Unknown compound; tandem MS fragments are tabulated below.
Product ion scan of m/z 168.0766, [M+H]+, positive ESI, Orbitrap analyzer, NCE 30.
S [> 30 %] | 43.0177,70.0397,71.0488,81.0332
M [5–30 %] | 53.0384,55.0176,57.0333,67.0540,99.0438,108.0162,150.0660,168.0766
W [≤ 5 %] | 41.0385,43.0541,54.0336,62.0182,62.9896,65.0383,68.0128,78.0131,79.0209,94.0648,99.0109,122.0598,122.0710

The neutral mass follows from [M+H]+ as 168.0766 - 1.0073 = 167.0693 Da.
The 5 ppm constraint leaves C7H9N3O2 alone (-0.9 ppm, RDBE 5).
Assigned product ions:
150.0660 C7H8N3O+, loss of water (H2O)
99.0438 C5H7O2+, loss of C2H3N3
81.0332 C5H5O+, loss of C2H5N3O
71.0488 C4H7O+, loss of C3H3N3O
70.0397 C2H4N3+, loss of C5H6O2
53.0384 C4H5+, loss of C3H5N3O2
43.0177 C2H3O+, loss of C5H7N3O
Substructure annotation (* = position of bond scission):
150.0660 *C(=O)C1CC(n2ccnn2)C1
99.0438 *C1CC(C(=O)O)C1
81.0332 *C(=O)C1CC(*)C1
70.0397 *n1ccnn1
Structure: O=C(O)C1CC(n2ccnn2)C1 (C7H9N3O2).
